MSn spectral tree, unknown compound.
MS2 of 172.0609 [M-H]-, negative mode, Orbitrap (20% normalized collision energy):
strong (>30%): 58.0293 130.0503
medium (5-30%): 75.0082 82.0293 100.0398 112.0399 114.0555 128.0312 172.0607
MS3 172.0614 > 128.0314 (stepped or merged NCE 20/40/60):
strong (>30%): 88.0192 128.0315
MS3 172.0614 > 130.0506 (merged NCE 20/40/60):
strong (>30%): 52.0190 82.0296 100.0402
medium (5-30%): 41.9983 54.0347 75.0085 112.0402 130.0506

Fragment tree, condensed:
C7H10NO4- -(C2H2O)-> C5H8NO3-
1. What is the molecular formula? C7H11NO4
2. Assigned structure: CC(=O)N1CC(OCC(=O)O)C1
